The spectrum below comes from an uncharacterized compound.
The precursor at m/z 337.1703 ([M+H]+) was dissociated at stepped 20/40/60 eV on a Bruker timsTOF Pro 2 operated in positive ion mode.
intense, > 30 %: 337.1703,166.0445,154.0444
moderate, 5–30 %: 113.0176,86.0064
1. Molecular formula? C16H24N4O2S
2. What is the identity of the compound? N-({2,6-dimethylimidazo[2,1-b][1,3,4]thiadiazol-5-yl}methyl)-1,9-dioxaspiro[5.5]undecan-4-amine
3. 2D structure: Cc1nn2c(CNC3CCOC4(CCOCC4)C3)c(C)nc2s1
